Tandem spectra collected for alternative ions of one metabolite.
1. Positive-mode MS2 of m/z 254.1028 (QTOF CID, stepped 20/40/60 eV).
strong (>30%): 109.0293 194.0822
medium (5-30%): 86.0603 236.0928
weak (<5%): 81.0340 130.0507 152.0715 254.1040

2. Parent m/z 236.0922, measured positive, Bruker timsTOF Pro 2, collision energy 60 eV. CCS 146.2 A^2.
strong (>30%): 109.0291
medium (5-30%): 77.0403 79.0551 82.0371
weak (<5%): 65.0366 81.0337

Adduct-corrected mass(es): 253.0955 from 254.1028 as [M+H]+, 253.0955 from 236.0922 as [M+H-H2O]+.
Molecular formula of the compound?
C12H15NO5
Main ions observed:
from the [M+H-H2O]+ precursor, 109.0291 C6H5O2+; 81.0337 C5H5O+; 65.0366 C5H5+
Which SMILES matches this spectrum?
Cc1ccoc1C(=O)N1CCOCC1CC(=O)O
